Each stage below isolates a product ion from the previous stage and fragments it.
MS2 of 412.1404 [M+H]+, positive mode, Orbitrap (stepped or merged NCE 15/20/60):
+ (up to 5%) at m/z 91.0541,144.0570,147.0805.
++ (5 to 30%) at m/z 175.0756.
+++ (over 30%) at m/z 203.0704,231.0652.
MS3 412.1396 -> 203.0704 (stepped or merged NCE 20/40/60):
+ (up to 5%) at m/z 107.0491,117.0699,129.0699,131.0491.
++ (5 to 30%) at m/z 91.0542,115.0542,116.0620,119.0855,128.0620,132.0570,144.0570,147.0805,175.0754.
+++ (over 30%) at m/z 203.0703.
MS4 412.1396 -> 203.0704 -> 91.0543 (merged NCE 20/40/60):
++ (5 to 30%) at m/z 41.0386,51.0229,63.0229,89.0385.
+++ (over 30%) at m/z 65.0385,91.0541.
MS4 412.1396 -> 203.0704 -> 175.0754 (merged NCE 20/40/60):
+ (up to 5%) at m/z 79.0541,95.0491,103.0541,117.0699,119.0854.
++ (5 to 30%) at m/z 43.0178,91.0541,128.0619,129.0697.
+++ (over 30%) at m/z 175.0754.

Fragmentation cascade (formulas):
C22H22NO7+ -(C10H11NO4)-> C12H11O3+ -(C5H4O3)-> C7H7+
C22H22NO7+ -(C10H11NO4)-> C12H11O3+ -(CO)-> C11H11O2+
FORMULA: C22H21NO7
NAME: EiM07-29502
SMILES: Cc1cc(O)c2c(C)c(CC(=O)NC(Cc3ccc(O)cc3)C(=O)O)c(=O)oc2c1
